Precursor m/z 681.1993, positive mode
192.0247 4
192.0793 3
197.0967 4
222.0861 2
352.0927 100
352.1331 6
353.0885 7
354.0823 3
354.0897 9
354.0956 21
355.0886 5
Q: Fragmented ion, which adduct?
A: [2M+Na]+
Q: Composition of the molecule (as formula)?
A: C16H16ClN5O
Q: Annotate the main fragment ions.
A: 352.0927 C16H16ClN5NaO+
Q: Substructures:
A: tertiary amine; benzene ring; aryl chloride
Q: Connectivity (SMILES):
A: n12c(C)nnc1CN(Cc1ncc(-c3ccc(Cl)cc3)o1)CC2
Q: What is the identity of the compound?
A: 5-(4-chlorophenyl)-2-({3-methyl-5H,6H,7H,8H-[1,2,4]triazolo[4,3-a]pyrazin-7-yl}methyl)-1,3-oxazole
Q: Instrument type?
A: Bruker timsTOF Pro 2
Q: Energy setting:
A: 60 eV
Q: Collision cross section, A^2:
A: 249.5
